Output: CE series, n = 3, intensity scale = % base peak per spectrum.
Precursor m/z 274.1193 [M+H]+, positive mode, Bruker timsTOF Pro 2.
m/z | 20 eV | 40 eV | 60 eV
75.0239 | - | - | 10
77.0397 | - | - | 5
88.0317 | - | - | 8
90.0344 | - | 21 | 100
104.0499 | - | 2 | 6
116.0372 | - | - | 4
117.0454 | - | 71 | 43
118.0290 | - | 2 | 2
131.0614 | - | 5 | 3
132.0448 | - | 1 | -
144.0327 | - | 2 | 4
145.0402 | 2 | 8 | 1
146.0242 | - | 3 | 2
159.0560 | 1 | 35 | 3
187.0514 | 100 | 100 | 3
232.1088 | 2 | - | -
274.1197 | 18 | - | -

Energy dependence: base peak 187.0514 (C10H7N2O2+) at low CE -> 90.0344 (C6H4N+) at high CE.
- Give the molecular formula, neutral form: C14H15N3O3
- Molecular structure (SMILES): Cc1nc(-c2cccc(C(=O)N3CCOCC3)c2)no1
